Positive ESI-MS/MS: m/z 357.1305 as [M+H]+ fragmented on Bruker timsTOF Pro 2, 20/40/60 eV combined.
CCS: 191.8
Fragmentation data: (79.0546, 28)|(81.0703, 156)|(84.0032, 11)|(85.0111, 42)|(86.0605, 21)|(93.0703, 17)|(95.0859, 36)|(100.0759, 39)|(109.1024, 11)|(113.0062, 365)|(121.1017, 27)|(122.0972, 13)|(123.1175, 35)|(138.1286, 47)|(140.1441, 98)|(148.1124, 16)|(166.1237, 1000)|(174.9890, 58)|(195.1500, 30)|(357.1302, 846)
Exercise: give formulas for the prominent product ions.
174.9890 C6H7O2S2+; 166.1237 C10H16NO+; 140.1441 C9H18N+; 138.1286 C9H16N+; 100.0759 C5H10NO+; 95.0859 C7H11+; 85.0111 C4H5S+; 81.0703 C6H9+
m/z 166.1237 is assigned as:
C10H16NO+
If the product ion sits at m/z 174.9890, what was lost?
C10H18N2O
Based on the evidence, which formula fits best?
C16H24N2O3S2
What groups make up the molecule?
sulfone; urea; pyrrolidine; thiophene
So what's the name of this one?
3-cyclopentyl-N-[(5-methanesulfonylthiophen-2-yl)methyl]pyrrolidine-1-carboxamide
Candidate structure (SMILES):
CS(=O)(=O)c1ccc(CNC(=O)N2CCC(C3CCCC3)C2)s1
